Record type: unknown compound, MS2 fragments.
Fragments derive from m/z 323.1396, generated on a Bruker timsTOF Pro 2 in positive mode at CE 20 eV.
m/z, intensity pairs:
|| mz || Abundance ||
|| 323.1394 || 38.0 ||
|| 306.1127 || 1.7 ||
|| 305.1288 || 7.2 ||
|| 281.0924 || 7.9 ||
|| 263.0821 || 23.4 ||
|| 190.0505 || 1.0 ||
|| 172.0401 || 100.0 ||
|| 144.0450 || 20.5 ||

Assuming [M+H]+, what neutral mass results? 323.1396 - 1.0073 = 322.1323 Da.
Candidate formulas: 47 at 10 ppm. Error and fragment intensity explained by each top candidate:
C12H18N8OS -0.3 ppm, 100%
C11H20ClFN6O2 +0.9 ppm, 100%
C19H18N2O3 +1.8 ppm, 100%
Tied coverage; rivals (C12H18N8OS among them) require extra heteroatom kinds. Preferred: C19H18N2O3, +1.8 ppm, RDBE 12.
How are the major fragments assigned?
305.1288 C19H17N2O2+, loss of water (H2O)
281.0924 C16H13N2O3+, loss of propene (C3H6)
263.0821 C16H11N2O2+, loss of C3H8O
172.0401 C10H6NO2+, loss of C9H13NO
144.0450 C9H6NO+, loss of C10H13NO2
Fragment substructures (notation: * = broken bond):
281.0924 *Oc1ccccc1NC(=O)c1cc2ccccc2c(=O)[nH]1
263.0821 *c1ccccc1NC(=O)c1cc2ccccc2c(=O)[nH]1
172.0401 *C(=O)c1cc2ccccc2c(=O)[nH]1
144.0450 *c1cc2ccccc2c(=O)[nH]1
The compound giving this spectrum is 1-oxo-N-(2-propoxyphenyl)-1,2-dihydroisoquinoline-3-carboxamide, C19H18N2O3, SMILES CCCOc1ccccc1NC(=O)c1cc2ccccc2c(=O)[nH]1.
